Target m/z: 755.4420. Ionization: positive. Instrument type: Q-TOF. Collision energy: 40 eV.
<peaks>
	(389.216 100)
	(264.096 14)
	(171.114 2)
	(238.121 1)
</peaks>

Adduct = [2M+Na]+
Formula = C18H30N4O4
Precursor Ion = C36H60N8NaO8+
Rdbe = 6
Smiles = CCOC(=O)N1CCN(CC(=O)NC(=O)NCCC2=CCCCC2)CC1
